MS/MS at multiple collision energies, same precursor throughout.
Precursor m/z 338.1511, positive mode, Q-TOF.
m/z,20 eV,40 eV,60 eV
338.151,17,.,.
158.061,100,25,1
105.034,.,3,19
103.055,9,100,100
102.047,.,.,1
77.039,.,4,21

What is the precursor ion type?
[M+H]+
Give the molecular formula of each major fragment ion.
158.061 C10H8NO+; 77.039 C6H5+
Molecular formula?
C19H19N3O3
Suggested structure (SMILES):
COC(=O)C1CCCc2c1cnn2Cc1ncc(-c2ccccc2)o1
